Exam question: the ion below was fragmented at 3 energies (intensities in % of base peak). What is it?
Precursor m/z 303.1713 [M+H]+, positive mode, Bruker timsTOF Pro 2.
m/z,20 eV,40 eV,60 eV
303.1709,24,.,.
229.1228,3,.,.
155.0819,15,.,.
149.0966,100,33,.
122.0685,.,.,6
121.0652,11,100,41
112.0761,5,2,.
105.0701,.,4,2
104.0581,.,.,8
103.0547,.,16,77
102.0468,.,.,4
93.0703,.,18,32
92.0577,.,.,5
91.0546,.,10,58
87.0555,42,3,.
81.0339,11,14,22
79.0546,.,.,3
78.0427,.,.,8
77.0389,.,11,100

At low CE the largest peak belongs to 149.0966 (C10H13O+); by high CE, 77.0389 (C6H5+) is largest.
For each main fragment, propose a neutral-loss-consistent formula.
155.0819 C7H11N2O2+; 149.0966 C10H13O+; 121.0652 C8H9O+; 103.0547 C8H7+; 93.0703 C7H9+; 91.0546 C7H7+; 87.0555 C3H7N2O+; 81.0339 C5H5O+
Chemical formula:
C17H22N2O3
Structure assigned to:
1-[1-(3-ethoxyphenyl)ethyl]-3-[(furan-2-yl)methyl]-3-methylurea
Which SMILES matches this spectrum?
CCOc1cccc(C(C)NC(=O)N(C)Cc2ccco2)c1
